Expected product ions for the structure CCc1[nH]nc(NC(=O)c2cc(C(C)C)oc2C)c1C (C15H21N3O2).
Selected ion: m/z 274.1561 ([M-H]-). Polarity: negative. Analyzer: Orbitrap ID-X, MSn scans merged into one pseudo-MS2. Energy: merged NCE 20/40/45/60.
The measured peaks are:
[41.998, 0.08] "CNO-"
[123.081, 0.04] "C8H11O-"
[124.088, 0.22] "C6H10N3-"
[135.044, 0.21] "C6H5N3O-"
[150.067, 1.00] "C7H8N3O-"
[174.067, 0.07] "C9H8N3O-"
[204.114, 0.07] "C11H14N3O-"
[274.155, 0.67] "C15H20N3O2-"
